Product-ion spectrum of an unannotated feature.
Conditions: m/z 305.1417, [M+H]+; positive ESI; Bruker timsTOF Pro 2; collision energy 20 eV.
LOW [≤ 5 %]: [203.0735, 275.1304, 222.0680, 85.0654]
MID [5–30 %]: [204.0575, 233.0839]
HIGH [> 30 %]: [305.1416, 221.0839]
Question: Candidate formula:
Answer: C15H17FN4O2
Question: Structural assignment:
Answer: Cc1nc(C(=O)NC2CCOCC2)nn1-c1ccc(F)cc1
